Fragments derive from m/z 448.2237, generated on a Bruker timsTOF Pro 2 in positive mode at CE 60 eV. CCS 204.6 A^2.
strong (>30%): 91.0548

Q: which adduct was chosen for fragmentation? [M+H]+. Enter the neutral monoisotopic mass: 447.2158. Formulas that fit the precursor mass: C26H29N3O4 (+1.4 ppm), C16H36ClFN5O4P (-3.0 ppm), C14H26F5N9O2 (+7.7 ppm), C15H33Cl2F2N9 (-8.9 ppm); 137 CHNOPSFCl formulas within 10 ppm. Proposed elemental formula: C26H29N3O4. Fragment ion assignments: 91.0548 C7H7+. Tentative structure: COc1cc(CN(C)C(=O)c2cc(N3CCOCC3)ccn2)ccc1OCc1ccccc1.
